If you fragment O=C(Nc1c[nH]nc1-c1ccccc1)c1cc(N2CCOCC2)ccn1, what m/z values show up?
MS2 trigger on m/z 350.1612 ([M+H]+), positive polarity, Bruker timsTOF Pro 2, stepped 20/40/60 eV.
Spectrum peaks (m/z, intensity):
92.050 (0.05)
135.092 (0.04) C8H11N2+
163.087 (0.69) C9H11N2O+
181.097 (0.06)
218.084 (0.04)
304.145 (0.04)
332.151 (0.22) C19H18N5O+
350.163 (1.00) C19H20N5O2+
